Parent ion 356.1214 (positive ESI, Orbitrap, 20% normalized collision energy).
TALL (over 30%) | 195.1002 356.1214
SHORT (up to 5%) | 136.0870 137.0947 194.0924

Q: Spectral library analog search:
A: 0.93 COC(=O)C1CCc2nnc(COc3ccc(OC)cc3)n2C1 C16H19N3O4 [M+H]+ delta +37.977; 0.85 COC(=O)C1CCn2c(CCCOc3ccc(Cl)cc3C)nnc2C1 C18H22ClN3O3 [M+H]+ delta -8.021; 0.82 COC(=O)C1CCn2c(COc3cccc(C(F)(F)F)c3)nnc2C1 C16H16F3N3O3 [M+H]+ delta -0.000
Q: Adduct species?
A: [M+H]+
Q: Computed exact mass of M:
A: 355.1144
Q: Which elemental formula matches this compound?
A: C16H16F3N3O3
Q: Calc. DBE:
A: 9
Q: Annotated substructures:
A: ester; methoxy; benzene ring; trifluoromethyl
Q: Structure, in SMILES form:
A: FC(F)(F)c1cccc(OCc2nnc3n2CC(C(=O)OC)CC3)c1
